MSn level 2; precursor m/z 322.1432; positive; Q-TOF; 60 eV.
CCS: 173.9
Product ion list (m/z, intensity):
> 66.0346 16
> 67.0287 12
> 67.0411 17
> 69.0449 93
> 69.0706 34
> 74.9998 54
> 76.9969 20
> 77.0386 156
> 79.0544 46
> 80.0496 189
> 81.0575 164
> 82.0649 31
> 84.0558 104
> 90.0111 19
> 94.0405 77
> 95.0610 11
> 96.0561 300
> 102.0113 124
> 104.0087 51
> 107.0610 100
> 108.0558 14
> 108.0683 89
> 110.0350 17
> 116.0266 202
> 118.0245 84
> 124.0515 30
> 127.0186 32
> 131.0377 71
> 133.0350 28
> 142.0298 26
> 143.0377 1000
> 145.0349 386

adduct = [M+H]+
precursor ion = C15H21ClN5O+
formula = C15H20ClN5O
smiles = Cc1nn(CC(=O)Nc2ccnn2C(C)C2CC2)c(C)c1Cl
